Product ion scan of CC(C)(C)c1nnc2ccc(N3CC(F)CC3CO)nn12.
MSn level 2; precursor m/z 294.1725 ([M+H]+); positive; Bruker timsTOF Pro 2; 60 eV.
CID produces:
**large [over 30%]** 161.0830 156.0825 121.0515 102.0720 82.0658 80.0505
**medium [5 to 30%]** 278.1419 200.0934 133.0765 119.0610 118.0656 94.0405 92.0505 88.0566 79.0299 68.0505
CCS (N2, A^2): 168.7
